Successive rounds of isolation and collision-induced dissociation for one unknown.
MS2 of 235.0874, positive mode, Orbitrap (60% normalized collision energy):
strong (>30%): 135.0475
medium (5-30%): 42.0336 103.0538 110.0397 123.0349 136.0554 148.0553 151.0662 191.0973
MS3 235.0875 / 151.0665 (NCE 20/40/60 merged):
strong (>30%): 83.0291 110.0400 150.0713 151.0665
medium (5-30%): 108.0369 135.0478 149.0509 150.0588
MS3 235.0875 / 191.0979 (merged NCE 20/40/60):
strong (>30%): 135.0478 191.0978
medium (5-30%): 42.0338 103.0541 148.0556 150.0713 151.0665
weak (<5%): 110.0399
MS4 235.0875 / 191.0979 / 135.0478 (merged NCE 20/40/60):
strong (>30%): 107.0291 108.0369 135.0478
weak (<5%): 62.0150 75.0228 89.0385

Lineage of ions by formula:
C12H12FN2O2+, minus CO2 gives C11H12FN2+
- Adduct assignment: [M+H]+
- Anyone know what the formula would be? C12H11FN2O2
- Structure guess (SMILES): Cc1nn(-c2ccc(F)cc2)c(C)c1C(=O)O
